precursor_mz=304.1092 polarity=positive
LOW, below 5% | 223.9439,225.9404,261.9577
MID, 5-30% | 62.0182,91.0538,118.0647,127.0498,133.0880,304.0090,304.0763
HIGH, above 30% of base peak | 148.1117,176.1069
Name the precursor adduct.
[M+H]+
Assigned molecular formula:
C17H18ClNO2
Mass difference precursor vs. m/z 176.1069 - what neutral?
C6H5ClO
Functional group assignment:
amide; benzene ring; aryl chloride
Which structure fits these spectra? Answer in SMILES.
CN(C(=O)C(C)(C)Oc1ccc(Cl)cc1)c1ccccc1
Instrument:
Orbitrap ID-X
Which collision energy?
merged NCE 20/30/60
